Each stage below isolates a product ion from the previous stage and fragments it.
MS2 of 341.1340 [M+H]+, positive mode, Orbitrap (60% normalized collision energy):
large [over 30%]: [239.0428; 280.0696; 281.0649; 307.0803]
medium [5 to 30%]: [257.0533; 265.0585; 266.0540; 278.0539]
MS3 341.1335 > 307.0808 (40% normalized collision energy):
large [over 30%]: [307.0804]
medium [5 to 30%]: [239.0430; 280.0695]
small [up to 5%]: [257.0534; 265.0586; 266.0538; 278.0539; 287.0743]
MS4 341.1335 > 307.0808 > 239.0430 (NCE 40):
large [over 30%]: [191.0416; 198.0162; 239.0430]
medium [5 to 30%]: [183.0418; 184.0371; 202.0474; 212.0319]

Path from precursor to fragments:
C14H16F3N6O+ -(H6N2)-> C14H10F3N4O+
From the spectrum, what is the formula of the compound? C14H15F3N6O. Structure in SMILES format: n1c(NCCN)ncc(C(N)=O)c1Nc1cccc(C(F)(F)F)c1. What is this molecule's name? Syk Inhibitor II.
